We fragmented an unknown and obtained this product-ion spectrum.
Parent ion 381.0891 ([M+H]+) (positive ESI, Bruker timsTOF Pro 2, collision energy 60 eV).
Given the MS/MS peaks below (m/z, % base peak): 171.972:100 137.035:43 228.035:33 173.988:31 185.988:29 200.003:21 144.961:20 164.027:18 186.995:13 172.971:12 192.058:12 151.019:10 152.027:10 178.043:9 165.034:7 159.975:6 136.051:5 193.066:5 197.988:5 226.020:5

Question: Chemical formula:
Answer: C17H18Cl2N4O2
Question: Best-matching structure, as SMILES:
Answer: O=C(NC1CCCN(c2ccc(Cl)cc2Cl)C1)c1cc2n(n1)CCO2
Question: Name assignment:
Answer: N-[1-(2,4-dichlorophenyl)piperidin-3-yl]-2H,3H-pyrazolo[3,2-b][1,3]oxazole-6-carboxamide
